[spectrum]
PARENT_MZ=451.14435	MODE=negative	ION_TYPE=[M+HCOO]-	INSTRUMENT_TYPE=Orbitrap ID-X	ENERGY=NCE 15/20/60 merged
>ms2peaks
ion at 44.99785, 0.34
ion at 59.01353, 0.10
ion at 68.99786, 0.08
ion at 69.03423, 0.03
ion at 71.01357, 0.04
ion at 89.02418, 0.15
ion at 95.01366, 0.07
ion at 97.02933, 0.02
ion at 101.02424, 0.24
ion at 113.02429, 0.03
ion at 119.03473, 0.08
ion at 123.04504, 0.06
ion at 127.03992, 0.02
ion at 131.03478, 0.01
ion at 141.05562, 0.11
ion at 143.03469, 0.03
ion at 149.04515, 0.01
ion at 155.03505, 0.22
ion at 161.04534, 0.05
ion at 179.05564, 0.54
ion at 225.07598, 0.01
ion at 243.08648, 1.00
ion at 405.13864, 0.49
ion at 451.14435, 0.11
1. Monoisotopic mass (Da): 406.1475
2. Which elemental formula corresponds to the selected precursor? C18H27O13-
3. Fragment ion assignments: 405.13864 C17H25O11-, 243.08648 C11H15O6-, 179.05564 C6H11O6-, 101.02424 C4H5O3-, 44.99785 CHO2-
4. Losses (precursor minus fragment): CH2O2 (formic acid from the adduct) to 405.13864
5. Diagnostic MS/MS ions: 59.01353 = acetate or sugar cross-ring ion
6. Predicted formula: C17H26O11
7. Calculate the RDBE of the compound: 5
8. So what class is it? Organooxygen compounds / Carbohydrates and carbohydrate conjugates
9. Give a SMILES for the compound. COC(=O)C1=COC(OC2OC(CO)C(O)C(O)C2O)C2C(C)OC(O)CC12
10. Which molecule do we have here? Morroniside
